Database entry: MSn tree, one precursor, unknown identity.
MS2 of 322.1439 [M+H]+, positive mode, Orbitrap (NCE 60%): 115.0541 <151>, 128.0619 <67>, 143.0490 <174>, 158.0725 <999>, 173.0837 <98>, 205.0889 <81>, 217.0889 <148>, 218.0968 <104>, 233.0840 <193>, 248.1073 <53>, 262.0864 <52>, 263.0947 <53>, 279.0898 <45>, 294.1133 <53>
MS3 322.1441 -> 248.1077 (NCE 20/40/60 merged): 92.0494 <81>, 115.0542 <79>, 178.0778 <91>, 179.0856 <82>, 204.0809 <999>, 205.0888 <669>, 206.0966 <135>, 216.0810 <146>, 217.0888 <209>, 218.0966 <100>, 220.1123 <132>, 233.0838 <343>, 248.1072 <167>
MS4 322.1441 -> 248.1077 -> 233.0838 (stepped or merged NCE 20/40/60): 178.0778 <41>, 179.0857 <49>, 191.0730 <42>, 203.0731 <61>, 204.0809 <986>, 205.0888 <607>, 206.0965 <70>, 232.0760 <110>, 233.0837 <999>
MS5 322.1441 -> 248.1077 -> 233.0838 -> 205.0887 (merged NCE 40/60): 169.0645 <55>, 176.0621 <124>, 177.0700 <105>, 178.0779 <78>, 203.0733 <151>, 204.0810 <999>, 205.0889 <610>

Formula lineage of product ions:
C20H20NO3+ -(C3H6O2)-> C17H14NO+ -(CH3)-> C16H11NO+ -(CO)-> C15H11N+
1. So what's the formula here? C20H19NO3
2. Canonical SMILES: CCOC(=O)c1cccc(Nc2cc(OC)cc3ccccc23)c1
3. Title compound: CDC25B-IN-1
